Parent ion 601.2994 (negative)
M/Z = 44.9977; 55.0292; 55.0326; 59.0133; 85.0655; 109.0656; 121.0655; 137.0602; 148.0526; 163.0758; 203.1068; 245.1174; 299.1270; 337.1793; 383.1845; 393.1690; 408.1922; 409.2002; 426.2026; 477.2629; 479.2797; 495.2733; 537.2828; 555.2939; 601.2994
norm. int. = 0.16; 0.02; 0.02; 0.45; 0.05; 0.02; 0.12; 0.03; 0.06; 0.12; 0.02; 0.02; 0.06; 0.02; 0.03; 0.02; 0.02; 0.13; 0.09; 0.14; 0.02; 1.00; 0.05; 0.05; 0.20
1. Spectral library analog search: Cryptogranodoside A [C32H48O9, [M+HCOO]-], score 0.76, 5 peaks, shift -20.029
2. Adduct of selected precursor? [M+HCOO]-
3. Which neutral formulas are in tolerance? C29H44N6OS2 (-1.1 ppm), C22H46Cl2N8O4 (-1.3 ppm), C27H53ClO5S2 (-2.0 ppm), C20H45ClN10O4S (-4.0 ppm), C32H44O8 (-4.4 ppm); 139 CHNOPSFCl formulas within 5 ppm
4. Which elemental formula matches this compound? C32H44O8
5. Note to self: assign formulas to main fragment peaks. 495.2733 C30H39O6-, 59.0133 C2H3O2-, 44.9977 CHO2-
6. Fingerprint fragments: 59.0133 = acetate or sugar cross-ring ion
7. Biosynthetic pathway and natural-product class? Terpenoids; Triterpenoids
8. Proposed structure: CC(=O)OC(C)(C)C=CC(=O)C(C)(O)C1C(O)CC2(C)C3CC=C4C(C=C(O)C(=O)C4(C)C)C3(C)C(=O)CC12C
9. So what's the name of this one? Cucurbitacin E
10. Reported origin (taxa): Ecballium elaterium, Wilbrandia ebracteata, among others
11. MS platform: Orbitrap ID-X
12. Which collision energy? merged NCE 15/20/30/60
